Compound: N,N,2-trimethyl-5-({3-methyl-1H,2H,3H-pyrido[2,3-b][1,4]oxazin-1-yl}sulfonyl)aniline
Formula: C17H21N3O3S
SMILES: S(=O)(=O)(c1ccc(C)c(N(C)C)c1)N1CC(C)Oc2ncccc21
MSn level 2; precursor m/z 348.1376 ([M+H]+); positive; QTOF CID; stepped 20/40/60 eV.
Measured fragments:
67.042=0.05(C4H5N+) 80.050=0.07(C5H6N+)
94.029=0.11(C5H4NO+) 95.037=0.89(C5H5NO+)
108.045=0.05(C6H6NO+) 109.053=0.25(C6H7NO+)
120.045=0.06(C7H6NO+) 121.041=0.14(C6H5N2O+)
122.060=0.03(C7H8NO+) 123.068=0.07(C7H9NO+)
133.078=0.06(C8H9N2+) 134.097=0.06(C9H12N+)
149.071=0.15(C8H9N2O+) 150.079=0.63(C8H10N2O+)
238.090=0.04(C12H16NO2S+) 348.139=1.00(C17H22N3O3S+)
Ion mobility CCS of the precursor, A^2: 181.4
